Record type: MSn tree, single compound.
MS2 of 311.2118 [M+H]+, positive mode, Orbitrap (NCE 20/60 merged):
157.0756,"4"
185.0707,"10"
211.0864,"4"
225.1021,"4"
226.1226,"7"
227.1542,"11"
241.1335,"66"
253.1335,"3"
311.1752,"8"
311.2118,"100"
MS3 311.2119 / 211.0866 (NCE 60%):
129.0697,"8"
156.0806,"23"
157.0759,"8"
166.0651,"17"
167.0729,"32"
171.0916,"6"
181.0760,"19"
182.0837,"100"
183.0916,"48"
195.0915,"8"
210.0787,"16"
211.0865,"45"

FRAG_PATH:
C20H27N2O+, minus C7H16 gives C13H11N2O+
What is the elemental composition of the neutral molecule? C20H26N2O. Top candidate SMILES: CCCCCNc1c2c(nc3ccccc13)CC(C)(C)CC2=O.
